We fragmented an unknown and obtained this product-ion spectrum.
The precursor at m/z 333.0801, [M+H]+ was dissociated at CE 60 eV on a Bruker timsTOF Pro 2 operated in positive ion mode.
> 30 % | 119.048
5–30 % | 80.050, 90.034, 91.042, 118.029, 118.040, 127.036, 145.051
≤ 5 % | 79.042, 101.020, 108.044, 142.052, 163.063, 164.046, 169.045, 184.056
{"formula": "C15H10F2N4O3", "smiles": "O=C(NC(C(=O)O)c1cc(F)ccc1F)c1ccc2[nH]nnc2c1"}
